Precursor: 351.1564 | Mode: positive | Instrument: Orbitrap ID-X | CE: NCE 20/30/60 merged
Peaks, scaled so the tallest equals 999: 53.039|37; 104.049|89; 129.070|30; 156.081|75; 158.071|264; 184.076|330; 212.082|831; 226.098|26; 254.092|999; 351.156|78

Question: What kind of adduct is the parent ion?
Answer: [M+H]+
Question: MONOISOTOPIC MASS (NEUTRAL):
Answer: 350.1491
Question: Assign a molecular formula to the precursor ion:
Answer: C18H19N6O2+
Question: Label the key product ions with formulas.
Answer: 254.092 C14H12N3O2+; 212.082 C12H10N3O+; 158.071 C9H8N3+
Question: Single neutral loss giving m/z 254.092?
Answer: C4H7N3
Question: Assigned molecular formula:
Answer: C18H18N6O2
Question: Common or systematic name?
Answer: EiM08-38283
Question: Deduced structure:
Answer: Cc1nc2c3ccccc3[nH]n2c(=O)c1CCC(=O)Nc1cnn(C)c1
